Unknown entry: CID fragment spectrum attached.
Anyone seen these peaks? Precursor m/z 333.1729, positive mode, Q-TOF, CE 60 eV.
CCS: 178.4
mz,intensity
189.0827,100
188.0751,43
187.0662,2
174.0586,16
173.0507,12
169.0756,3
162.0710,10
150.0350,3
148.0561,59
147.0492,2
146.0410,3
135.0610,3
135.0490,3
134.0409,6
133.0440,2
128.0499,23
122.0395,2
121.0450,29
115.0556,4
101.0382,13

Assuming [M+H]+, what neutral mass results? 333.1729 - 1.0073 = 332.1656 Da.
Note: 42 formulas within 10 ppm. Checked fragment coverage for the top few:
C17H21FN4O2 +2.3 ppm, 100%
C17H24N4OS -4.4 ppm, 68%
C10H18F2N10O +7.0 ppm, 89%
C12H24N6O3S +7.7 ppm, 78%
C17H21FN4O2 (+2.3 ppm, RDBE 9) gives the best fit to the product ions.
Formulas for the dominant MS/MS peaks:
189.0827 C11H10FN2+, loss of C6H12N2O2
188.0751 C11H9FN2+, loss of C6H13N2O2
174.0586 C10H7FN2+, loss of C7H15N2O2
173.0507 C10H6FN2+, loss of C7H16N2O2
135.0490 C8H6FN+, loss of C9H16N3O2
134.0409 C8H5FN+, loss of C9H17N3O2
What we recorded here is N-[(3-fluorophenyl)(1-methyl-1H-imidazol-2-yl)methyl]-4-hydroxypiperidine-1-carboxamide, with formula C17H21FN4O2 and SMILES Cn1ccnc1C(NC(=O)N1CCC(O)CC1)c1cccc(F)c1.
